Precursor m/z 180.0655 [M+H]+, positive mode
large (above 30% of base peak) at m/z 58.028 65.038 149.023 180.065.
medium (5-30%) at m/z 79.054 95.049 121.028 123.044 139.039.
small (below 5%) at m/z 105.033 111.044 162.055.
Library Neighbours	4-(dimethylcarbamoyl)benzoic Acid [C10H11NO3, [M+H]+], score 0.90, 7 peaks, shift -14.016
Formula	C9H9NO3
Fragments	162.055 C9H8NO2+; 149.023 C8H5O3+; 123.044 C7H7O2+; 121.028 C7H5O2+; 105.033 C7H5O+; 95.049 C6H7O+; 79.054 C6H7+; 58.028 C2H4NO+
Groups	carboxylic acid; amide; benzene ring
Smiles	CNC(=O)c1cccc(C(=O)O)c1
Name	3-(methylcarbamoyl)benzoic Acid
Instrument	Orbitrap ID-X
Collision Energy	merged NCE 20/30/60
